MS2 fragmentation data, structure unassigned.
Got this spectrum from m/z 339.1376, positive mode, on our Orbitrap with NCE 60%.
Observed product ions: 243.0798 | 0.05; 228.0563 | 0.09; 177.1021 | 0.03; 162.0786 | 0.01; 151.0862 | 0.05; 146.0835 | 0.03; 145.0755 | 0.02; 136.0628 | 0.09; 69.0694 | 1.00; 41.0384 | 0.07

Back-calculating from [M+H]+, 339.1376 - 1.0073 yields a neutral mass of 338.1303 Da.
formula_candidates=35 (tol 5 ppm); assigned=C16H22N2O4S; error=+0.9 ppm; rdbe=7
Subformula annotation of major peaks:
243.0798 C10H15N2O3S+, loss of C6H8O
228.0563 C9H12N2O3S+, loss of C7H11O
177.1021 C10H13N2O+, loss of C6H10O3S
151.0862 C8H11N2O+, loss of C8H12O3S
136.0628 C7H8N2O+, loss of C9H15O3S
69.0694 C5H9+, loss of C11H14N2O4S
41.0384 C3H5+, loss of C13H18N2O4S
ID: COc1ccc(N2CCCS2(=O)=O)cc1NC(=O)C1CCCC1  FORMULA: C16H22N2O4S
